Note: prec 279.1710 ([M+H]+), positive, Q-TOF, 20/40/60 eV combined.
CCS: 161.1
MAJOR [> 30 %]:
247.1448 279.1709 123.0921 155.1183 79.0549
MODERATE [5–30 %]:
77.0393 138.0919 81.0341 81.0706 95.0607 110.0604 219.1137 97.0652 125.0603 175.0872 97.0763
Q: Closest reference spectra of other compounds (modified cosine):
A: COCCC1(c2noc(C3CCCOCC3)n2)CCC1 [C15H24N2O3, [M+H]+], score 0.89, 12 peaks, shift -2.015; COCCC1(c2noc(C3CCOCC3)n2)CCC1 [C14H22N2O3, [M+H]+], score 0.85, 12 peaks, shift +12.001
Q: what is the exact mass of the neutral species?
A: 278.1630
Q: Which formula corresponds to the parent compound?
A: C15H22N2O3
Q: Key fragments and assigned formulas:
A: 247.1448 C14H19N2O2+, 155.1183 C8H15N2O+, 123.0921 C7H11N2+, 79.0549 C6H7+, 77.0393 C6H5+
Q: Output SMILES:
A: COCCC1(c2noc(C3CC4CCC3O4)n2)CCC1
